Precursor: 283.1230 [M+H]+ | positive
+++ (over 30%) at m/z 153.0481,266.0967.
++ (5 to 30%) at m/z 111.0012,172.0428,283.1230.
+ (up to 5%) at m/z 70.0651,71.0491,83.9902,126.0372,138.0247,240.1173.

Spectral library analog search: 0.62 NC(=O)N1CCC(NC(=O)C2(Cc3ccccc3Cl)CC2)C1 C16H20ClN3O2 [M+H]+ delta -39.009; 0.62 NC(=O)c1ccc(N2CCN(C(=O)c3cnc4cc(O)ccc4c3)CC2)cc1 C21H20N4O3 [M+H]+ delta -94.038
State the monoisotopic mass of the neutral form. 282.1150
Candidate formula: C12H18N4O2S
Determine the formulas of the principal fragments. 266.0967 C12H16N3O2S+; 153.0481 C7H9N2S+; 111.0012 C4H3N2S+
Structurally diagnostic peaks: 70.0651 = pyrrolinium (proline/pyrrolidine immonium)
Index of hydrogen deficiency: 6
In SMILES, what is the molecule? CC(C)c1nc(C(=O)NC2CCN(C(N)=O)C2)cs1
Annotated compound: N-(1-carbamoylpyrrolidin-3-yl)-2-(propan-2-yl)-1,3-thiazole-4-carboxamide
Instrument: Orbitrap ID-X
Energy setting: stepped or merged NCE 15/20/60
